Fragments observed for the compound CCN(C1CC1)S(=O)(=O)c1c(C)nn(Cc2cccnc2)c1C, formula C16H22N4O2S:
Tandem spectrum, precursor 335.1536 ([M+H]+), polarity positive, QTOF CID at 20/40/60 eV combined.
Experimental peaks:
+++ > 30 %: 92.0501 [C6H6N+]	93.0575 [C6H7N+]	250.0653 [C11H12N3O2S+]	335.1547 [C16H23N4O2S+] | ++ 5–30 %: 187.1112 | + ≤ 5 %: 84.0811 [C5H10N+]	143.0737	234.0705 [C11H12N3OS+]
Collision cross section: 187.3
